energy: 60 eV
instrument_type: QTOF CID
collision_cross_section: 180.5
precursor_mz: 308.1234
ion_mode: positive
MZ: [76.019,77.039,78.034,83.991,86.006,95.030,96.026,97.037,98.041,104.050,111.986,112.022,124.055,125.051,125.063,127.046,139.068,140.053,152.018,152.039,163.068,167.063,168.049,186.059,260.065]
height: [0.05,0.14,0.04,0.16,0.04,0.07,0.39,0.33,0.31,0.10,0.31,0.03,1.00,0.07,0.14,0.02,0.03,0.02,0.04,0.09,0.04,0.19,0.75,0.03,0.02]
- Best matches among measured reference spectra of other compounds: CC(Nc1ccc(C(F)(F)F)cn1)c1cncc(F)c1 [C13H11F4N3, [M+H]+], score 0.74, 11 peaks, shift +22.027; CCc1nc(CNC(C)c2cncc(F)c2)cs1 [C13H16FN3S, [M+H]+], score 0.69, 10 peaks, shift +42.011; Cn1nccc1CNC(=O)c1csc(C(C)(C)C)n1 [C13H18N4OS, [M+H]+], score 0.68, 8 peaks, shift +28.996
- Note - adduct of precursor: [M+H]+
- Mass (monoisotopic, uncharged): 307.1155
- Which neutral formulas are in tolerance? C11H21ClF3NO3 (-0.3 ppm), C9H17F4N3O4 (+2.0 ppm), C15H18FN3OS (+2.2 ppm), C7H14F5N7O (-6.1 ppm); 37 CHNOPSFCl formulas within 10 ppm
- Provide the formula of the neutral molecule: C15H18FN3OS
- Annotate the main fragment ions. 168.049 C8H10NOS+, 124.055 C7H7FN+, 111.986 C4H2NOS+, 98.041 C5H5FN+, 96.026 C5H3FN+
- Putative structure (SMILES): CC(NC(=O)c1csc(C(C)(C)C)n1)c1cncc(F)c1
